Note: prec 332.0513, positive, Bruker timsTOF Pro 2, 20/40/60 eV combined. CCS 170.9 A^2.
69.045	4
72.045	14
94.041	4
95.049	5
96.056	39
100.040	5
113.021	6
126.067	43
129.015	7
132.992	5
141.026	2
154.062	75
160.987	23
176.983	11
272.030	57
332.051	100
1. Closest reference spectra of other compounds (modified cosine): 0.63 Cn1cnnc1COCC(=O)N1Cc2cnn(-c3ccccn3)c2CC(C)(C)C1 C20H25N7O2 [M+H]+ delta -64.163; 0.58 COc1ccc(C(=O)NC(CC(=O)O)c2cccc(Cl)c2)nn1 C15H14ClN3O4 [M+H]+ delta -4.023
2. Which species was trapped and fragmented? [M+H]+
3. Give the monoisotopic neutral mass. 331.0438
4. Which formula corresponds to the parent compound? C12H11F2N3O4S
5. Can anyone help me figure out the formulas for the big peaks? 272.030 C10H8F2N3O2S+; 176.983 C6H3F2O2S+; 132.992 C5H3F2S+; 126.067 C5H8N3O+; 113.021 C6H3F2+; 96.056 C4H6N3+; 69.045 C3H5N2+
6. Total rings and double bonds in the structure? 8
7. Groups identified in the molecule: ester, methoxy, sulfonamide, benzene ring, pyrazole, aryl fluoride
8. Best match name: methyl 2-[4-(2,4-difluorobenzenesulfonamido)-1H-pyrazol-1-yl]acetate
9. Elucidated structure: COC(=O)Cn1cc(NS(=O)(=O)c2ccc(F)cc2F)cn1
